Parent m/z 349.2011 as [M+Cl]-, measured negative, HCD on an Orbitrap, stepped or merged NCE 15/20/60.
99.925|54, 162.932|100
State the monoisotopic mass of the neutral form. 314.2318. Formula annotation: C15H30N4O3.
